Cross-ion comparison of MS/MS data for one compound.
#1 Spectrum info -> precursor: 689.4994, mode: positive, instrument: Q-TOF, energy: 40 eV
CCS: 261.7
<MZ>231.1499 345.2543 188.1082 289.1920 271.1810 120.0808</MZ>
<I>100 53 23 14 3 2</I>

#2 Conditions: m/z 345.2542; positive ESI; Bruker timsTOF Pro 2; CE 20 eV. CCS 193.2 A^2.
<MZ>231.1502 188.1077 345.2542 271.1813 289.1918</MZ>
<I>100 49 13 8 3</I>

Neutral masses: 344.2461 from 689.4994 as [2M+H]+; 344.2469 from 345.2542 as [M+H]+.
{"formula": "C21H32N2O2", "fragments": "from the [2M+H]+ precursor, 345.2543 C21H33N2O2+, 289.1920 C17H25N2O2+, 271.1810 C17H23N2O+, 231.1499 C14H19N2O+, 188.1082 C12H14NO+", "name": "1-[(4-{[(2,2,6,6-tetramethyloxan-4-yl)amino]methyl}phenyl)methyl]pyrrolidin-2-one", "smiles": "C(NC1CC(C)(C)OC(C)(C)C1)c1ccc(CN2CCCC2=O)cc1"}
